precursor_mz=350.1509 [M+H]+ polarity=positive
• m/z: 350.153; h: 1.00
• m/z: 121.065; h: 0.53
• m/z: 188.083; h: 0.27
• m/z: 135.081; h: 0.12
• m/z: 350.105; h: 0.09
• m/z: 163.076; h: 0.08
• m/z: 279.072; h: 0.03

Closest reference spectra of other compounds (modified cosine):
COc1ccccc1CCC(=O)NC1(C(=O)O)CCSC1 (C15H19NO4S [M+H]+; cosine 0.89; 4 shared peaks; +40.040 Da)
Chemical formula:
C20H19N3O3
Fragmentation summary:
188.083 C10H10N3O+, 135.081 C9H11O+, 121.065 C8H9O+
Functional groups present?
methoxy; benzene ring
Can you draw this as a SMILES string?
CCc1nc2cc(-c3noc(CCc4ccccc4OC)n3)ccc2o1
Assigned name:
2-ethyl-5-{5-[2-(2-methoxyphenyl)ethyl]-1,2,4-oxadiazol-3-yl}-1,3-benzoxazole
Instrument:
Orbitrap ID-X
Energy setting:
NCE 20%
